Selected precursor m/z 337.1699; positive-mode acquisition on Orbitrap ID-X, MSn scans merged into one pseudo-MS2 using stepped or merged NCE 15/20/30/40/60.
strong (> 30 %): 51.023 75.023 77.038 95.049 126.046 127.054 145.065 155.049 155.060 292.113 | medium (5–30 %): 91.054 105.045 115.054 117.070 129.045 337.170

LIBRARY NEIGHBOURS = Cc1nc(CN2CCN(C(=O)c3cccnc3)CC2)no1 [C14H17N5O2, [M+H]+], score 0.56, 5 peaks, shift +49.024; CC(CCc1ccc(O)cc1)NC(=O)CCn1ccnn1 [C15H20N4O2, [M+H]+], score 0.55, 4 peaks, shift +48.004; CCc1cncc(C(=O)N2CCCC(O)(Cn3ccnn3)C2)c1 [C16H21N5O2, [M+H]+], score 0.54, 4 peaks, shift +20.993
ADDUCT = [M+H]+
FORMULA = C21H21FN2O
DIAGNOSTIC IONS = 91.054 = benzyl/tropylium, 77.038 = phenyl
SMILES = CN(C)C(CNC(=O)c1ccc2ccccc2c1)c1ccc(F)cc1
